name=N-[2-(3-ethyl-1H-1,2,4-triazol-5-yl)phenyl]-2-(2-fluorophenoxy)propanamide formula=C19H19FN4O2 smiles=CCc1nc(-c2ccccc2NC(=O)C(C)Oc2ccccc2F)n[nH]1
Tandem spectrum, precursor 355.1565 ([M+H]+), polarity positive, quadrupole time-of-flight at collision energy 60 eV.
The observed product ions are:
```
75.0231;22
91.0545;100
95.0294;95
104.0499;28
109.0453;92
111.0610;31
119.0608;18
130.0660;26
139.0557;54
143.0607;19
187.0986;37
188.1063;75
189.1135;44
215.1303;18
```
